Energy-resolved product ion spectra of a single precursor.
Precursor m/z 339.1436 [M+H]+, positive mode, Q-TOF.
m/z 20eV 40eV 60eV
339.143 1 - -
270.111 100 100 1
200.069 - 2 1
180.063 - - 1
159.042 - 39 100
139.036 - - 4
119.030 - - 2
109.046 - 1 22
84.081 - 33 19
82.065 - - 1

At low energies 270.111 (C14H15F3NO+) dominates the spectrum; 159.042 (C8H6F3+) does so at high energies.
{"formula": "C16H17F3N4O", "smiles": "O=C(Cc1ccccc1C(F)(F)F)N1CCCC1Cn1ccnn1"}
